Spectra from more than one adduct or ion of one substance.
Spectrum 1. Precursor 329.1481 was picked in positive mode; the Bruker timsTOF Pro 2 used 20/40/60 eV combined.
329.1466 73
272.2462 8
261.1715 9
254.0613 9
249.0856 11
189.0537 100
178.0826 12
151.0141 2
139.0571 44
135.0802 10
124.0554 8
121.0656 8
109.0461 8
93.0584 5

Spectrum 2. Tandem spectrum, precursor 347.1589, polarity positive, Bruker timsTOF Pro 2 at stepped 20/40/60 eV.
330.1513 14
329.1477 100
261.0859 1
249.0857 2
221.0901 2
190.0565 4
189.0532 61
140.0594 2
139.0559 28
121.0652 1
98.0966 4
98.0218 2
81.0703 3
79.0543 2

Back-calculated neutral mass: 346.1514 from 329.1481 as [M+H-H2O]+, 346.1516 from 347.1589 as [M+H]+.
FORMULA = C16H21F3N2O3
FRAGMENTS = from the [M+H-H2O]+ precursor, 249.0856 C10H12F3N2O2+; 189.0537 C9H8F3O+; 178.0826 C8H11F3N+
SMILES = COc1ccc(C(NC(=O)NCCC2(O)CCC2)C(F)(F)F)cc1
